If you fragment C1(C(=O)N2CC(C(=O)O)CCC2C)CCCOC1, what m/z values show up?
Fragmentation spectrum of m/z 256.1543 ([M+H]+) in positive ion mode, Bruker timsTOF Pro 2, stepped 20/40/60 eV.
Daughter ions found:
144.1023 100 C7H14NO2+
256.1543 78 C13H22NO4+
126.0922 26 C7H12NO+
98.0964 21 C6H12N+
85.0654 14 C5H9O+
113.0602 7 C6H9O2+
81.0692 7 C6H9+
238.1410 6
